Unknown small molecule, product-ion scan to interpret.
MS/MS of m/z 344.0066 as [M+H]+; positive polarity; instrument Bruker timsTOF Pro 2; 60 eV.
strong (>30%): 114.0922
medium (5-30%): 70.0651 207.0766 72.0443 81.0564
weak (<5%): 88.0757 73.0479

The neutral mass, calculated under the [M+H]+ assumption, is 344.0066 - 1.0073 = 342.9993 Da.
The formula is C12H14BrN3O2S (+0.9 ppm, RDBE 7).
Proposed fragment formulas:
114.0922 C6H12NO+, loss of C6H3BrN2OS
88.0757 C4H10NO+, loss of C8H5BrN2OS
81.0564 C5H7N+, loss of C7H8BrN2O2S
72.0443 C3H6NO+, loss of C9H9BrN2OS
70.0651 C4H8N+, loss of C8H7BrN2O2S
Matched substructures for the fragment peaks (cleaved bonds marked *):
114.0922 *CN(CC=C)CCO
88.0757 *CN(C*)CCO
We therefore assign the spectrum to C=CCN(CCO)Cc1nc(-c2cc(Br)cs2)no1, a compound of formula C12H14BrN3O2S.
